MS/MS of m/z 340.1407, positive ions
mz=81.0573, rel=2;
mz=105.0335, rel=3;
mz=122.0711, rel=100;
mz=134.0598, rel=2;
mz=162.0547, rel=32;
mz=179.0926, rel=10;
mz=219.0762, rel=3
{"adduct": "[M+H]+", "neutral_mass": "339.1331", "formula": "C17H17N5O3", "fragments": "179.0926 C8H11N4O+; 162.0547 C9H8NO2+; 122.0711 C6H8N3+", "diagnostic_ions": "105.0335 = benzoyl", "smiles": "Cn1cccc1-c1noc(CNC(=O)CNC(=O)c2ccccc2)n1", "instrument": "Orbitrap ID-X", "collision_energy": "20% (normalized)"}
